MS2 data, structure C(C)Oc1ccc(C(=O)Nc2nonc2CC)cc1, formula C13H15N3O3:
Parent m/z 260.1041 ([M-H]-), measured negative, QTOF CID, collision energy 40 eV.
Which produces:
89.0261|2
92.0258|100
104.0260|16
117.0214|52
120.0212|57
146.0244|3
160.0273|53
176.0239|3
189.0669|5
